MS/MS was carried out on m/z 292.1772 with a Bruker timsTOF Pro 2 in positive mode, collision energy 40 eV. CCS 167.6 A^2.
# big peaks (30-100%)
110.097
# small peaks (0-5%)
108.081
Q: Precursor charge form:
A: [M+H]+
Q: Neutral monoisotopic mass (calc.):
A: 291.1695
Q: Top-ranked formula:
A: C14H21N5O2
Q: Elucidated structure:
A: CNC(=O)Cn1cc(NC(=O)C23CCCN2CCC3)cn1
Q: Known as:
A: N-{1-[(methylcarbamoyl)methyl]-1H-pyrazol-4-yl}-hexahydro-1H-pyrrolizine-7a-carboxamide
